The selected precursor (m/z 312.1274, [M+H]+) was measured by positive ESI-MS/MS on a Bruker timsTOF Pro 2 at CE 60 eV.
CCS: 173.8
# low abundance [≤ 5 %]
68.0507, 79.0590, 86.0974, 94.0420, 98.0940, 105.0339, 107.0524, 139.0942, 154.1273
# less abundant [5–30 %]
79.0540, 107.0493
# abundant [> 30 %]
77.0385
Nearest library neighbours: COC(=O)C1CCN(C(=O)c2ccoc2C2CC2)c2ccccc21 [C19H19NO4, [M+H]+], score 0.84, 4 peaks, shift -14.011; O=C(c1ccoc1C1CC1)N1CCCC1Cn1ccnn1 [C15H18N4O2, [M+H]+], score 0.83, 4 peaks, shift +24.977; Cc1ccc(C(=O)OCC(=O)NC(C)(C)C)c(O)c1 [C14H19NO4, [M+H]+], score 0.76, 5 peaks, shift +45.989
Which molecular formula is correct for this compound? C15H21NO4S
Elemental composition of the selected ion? C15H22NO4S+
How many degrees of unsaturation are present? 6
In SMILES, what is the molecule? C(Oc1ccccc1)C(=O)N(CCC)C1CCS(=O)(=O)C1
